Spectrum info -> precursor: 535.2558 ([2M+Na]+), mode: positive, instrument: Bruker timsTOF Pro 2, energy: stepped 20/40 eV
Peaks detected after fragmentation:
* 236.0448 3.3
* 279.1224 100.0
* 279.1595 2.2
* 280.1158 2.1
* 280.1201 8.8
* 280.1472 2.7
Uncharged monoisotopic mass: 256.1324
Q: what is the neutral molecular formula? C14H16N4O
Assign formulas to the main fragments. 279.1224 C14H16N4NaO+
